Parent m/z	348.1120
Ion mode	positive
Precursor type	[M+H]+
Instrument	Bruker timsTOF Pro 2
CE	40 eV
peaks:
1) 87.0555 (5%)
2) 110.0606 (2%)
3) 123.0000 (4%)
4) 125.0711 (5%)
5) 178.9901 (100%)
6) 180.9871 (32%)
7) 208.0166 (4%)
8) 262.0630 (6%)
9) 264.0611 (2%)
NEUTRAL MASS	347.1037
CANDIDATE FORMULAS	C17H18ClN3O3 (+3.0 ppm), C14H22ClN3O3S (-6.7 ppm), C14H18FNO8 (+8.9 ppm); 83 CHNOPSFCl formulas within 10 ppm
FORMULA	C17H18ClN3O3
SMILES	o1c(C(=O)N2CCC(N3CCNC3=O)CC2)cc2cc(Cl)ccc12
